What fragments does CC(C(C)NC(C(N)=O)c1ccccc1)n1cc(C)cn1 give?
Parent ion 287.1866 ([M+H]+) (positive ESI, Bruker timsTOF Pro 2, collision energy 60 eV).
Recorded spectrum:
# abundant
106.0658, 79.0547, 91.0550
# less abundant
77.0387, 83.0606, 128.0625, 130.0658, 117.0578
# low abundance
72.0813, 118.0649, 131.0735, 105.0342
Ion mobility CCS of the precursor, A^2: 166.4
